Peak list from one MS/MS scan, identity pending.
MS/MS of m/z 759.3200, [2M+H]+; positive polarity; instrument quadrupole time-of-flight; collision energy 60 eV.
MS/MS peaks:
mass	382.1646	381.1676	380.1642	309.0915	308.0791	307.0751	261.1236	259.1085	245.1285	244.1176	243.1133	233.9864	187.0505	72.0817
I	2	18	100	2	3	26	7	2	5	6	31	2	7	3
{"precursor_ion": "C36H51N6O8S2+", "formula": "C18H25N3O4S", "smiles": "CCN(CC)S(=O)(=O)c1ccc2nc(O)cc(C(=O)NCC(C)C)c2c1"}
